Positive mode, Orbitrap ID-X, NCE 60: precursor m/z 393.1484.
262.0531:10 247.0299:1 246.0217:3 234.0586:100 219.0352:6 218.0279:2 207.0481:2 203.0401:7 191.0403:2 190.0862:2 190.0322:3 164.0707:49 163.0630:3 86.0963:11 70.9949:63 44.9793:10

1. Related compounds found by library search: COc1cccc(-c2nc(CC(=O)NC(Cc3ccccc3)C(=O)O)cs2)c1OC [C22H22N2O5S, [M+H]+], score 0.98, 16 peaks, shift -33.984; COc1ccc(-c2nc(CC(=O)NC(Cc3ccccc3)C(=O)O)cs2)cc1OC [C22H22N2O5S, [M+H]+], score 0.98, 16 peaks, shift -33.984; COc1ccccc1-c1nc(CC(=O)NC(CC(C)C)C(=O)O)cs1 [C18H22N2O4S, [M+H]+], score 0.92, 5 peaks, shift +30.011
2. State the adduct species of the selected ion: [M+H]+
3. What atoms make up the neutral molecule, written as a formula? C19H24N2O5S
4. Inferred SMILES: COc1cccc(-c2nc(CC(=O)NC(CC(C)C)C(=O)O)cs2)c1OC
